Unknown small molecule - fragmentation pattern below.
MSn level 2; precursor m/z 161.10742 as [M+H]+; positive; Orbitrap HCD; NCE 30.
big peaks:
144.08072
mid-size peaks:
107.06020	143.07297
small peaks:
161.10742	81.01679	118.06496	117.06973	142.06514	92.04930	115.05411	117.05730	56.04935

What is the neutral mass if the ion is [M+H]+? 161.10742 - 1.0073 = 160.1001 Da.
Which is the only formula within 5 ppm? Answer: C10H12N2 (+0.6 ppm, RDBE 6).
Product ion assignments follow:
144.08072 C10H10N+, loss of ammonia (H3N)
143.07297 C10H9N+, loss of H4N
118.06496 C8H8N+, loss of C2H5N
117.06973 C9H9+, loss of CH4N2
107.06020 C6H7N2+, loss of C4H6
Natural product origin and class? Alkaloids; Nicotinic acid alkaloids; Pyridine alkaloids
These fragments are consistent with Anatabine, C10H12N2 (C1=CCC(c2cccnc2)NC1).
